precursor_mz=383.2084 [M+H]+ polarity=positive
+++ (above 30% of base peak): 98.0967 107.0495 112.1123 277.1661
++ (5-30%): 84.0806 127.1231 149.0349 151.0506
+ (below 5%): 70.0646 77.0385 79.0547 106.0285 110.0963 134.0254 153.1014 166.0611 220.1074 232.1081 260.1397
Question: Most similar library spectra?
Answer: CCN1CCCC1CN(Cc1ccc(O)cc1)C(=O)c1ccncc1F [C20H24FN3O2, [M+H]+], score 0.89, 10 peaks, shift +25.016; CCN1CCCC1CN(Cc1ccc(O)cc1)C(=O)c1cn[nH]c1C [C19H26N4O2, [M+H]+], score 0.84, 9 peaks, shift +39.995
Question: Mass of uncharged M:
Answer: 382.2005
Question: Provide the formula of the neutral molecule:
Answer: C21H26N4O3
Question: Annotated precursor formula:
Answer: C21H27N4O3+
Question: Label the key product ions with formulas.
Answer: 277.1661 C14H21N4O2+; 112.1123 C7H14N+; 107.0495 C7H7O+
Question: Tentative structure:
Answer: CCN1CCCC1CN(Cc1ccc(O)cc1)C(=O)c1ccc(C(N)=O)nc1
Question: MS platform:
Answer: Bruker timsTOF Pro 2
Question: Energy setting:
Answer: 40 eV
Question: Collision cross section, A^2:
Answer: 196.8
